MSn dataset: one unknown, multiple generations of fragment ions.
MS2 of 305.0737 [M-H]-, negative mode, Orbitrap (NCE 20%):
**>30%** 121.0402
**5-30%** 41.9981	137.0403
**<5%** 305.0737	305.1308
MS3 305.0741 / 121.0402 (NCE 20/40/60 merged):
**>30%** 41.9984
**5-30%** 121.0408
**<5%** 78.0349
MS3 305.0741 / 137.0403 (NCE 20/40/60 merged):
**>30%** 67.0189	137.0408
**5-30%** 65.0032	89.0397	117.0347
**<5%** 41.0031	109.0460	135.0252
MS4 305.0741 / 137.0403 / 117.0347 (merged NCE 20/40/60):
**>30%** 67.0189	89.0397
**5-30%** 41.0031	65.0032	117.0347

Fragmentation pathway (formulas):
C15H11F2N2O3-, minus C9H6F2O2 gives C6H5N2O-
C15H11F2N2O3-, minus C7H5FN2O2 gives C8H6FO-, minus FH gives C8H5O-
{"formula": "C15H12F2N2O3", "smiles": "O=C(O)CC(NC(=O)c1ccncc1)c1ccc(F)cc1F"}
